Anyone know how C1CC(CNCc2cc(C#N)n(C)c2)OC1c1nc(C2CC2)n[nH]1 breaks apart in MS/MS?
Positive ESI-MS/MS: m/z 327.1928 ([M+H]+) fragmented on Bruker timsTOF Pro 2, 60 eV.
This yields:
**over 30%** 119.061
**5 to 30%** 118.053	103.029	92.050	78.034
**up to 5%** 65.039
Ion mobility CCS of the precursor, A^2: 181.0
